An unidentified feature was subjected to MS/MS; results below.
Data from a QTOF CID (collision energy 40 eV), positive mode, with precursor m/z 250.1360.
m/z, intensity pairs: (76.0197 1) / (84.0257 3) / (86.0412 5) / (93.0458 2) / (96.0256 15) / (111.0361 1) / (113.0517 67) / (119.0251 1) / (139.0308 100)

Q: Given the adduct [M+H]+, what is the neutral mass? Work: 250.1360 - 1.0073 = 249.1287 Da.
We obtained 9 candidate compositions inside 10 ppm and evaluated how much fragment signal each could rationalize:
C10H17F2N3O2 -0.6 ppm, 100%
C15H20ClN +1.2 ppm, 53%
C13H16FN3O +3.9 ppm, 100%
C16H15N3 +8.5 ppm, 53%
Coverage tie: C13H16FN3O and C10H17F2N3O2. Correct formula C13H16FN3O, mass error +3.9 ppm, RDBE 7.
Going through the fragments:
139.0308 C6H4FN2O+, loss of C7H13N
113.0517 C5H6FN2+, loss of C8H11NO
96.0256 C5H3FN+, loss of C8H14N2O
Taken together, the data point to O=C(Nc1cncc(F)c1)N1CCC12CCCC2 (C13H16FN3O).
